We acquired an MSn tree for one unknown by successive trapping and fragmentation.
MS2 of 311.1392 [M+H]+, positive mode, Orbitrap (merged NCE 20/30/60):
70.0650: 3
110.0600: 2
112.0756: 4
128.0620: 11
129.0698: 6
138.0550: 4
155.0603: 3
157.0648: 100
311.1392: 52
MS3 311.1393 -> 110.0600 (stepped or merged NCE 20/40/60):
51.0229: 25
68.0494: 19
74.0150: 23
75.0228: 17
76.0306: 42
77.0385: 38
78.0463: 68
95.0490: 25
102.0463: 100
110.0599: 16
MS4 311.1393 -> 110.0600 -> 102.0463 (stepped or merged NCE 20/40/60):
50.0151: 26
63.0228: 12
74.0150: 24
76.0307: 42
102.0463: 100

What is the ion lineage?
C18H19N2O3+ -(C12H11NO2)-> C6H8NO+
FORMULA: C18H18N2O3
SMILES: Cc1noc(C)c1CC(=O)NCc1ccc(-c2ccoc2)cc1
